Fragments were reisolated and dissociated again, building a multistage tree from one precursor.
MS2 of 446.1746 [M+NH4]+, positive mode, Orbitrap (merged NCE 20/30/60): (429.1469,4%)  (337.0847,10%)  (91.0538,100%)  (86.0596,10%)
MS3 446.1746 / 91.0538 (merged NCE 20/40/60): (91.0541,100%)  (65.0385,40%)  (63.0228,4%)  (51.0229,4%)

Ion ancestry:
C22H28N3O5S+, minus C15H21N3O5S gives C7H7+
Q: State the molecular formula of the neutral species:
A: C22H24N2O5S
Q: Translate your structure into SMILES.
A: C1COCCN1C(=O)C1=C(OCc2ccccc2)c2ccccc2S(=O)(=O)N1CC
